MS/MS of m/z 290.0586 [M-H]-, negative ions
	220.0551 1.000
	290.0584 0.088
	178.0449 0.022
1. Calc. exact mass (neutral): 291.0653
2. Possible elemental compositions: C11H12F3N3OS (+1.9 ppm), C8H13F4N3O2S (-2.0 ppm), C10H14ClF4NO2 (+3.3 ppm), C8H10F5N3O3 (+5.6 ppm), C8H19ClFN3OS2 (+5.7 ppm); 52 CHNOPSFCl formulas within 10 ppm
3. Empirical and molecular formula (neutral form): C11H12F3N3OS
4. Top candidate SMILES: Cc1csc2ncnc(NCC(C)(O)C(F)(F)F)c12
5. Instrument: Bruker timsTOF Pro 2
6. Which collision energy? 20 eV
7. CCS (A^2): 157.6
